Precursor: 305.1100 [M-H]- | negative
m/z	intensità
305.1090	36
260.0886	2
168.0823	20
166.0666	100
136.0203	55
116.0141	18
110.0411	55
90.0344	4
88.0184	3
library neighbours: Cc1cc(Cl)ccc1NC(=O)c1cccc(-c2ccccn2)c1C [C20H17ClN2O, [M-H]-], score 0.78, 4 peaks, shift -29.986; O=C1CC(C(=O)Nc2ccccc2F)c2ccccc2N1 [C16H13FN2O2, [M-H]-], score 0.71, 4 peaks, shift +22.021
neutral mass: 306.1168
formula: C19H15FN2O
precursor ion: C19H14FN2O-
fragments: 168.0823 C12H10N-; 166.0666 C12H8N-; 136.0203 C7H3FNO-; 116.0141 C7H2NO-; 110.0411 C6H5FN-
smiles: c1ccc(-c2cccc(C(=O)Nc3cccc(F)c3)c2C)nc1
name: N-(3-fluorophenyl)-2-methyl-3-(pyridin-2-yl)benzamide
instrument: Bruker timsTOF Pro 2
collision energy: 40 eV
ccs: 177.8
